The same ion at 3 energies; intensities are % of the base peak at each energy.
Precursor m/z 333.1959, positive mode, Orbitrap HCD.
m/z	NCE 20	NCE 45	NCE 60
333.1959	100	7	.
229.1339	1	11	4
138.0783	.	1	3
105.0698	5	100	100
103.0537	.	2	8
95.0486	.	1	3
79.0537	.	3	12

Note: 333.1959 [C22H25N2O+] is the top peak at low CE, replaced by 105.0698 [C8H9+] once the energy is high.
Which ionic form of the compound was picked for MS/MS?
[M+H]+
Which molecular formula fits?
C22H24N2O
Structure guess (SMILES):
Cc1cc(NCCc2ccccc2)cc(=O)n1CCc1ccccc1
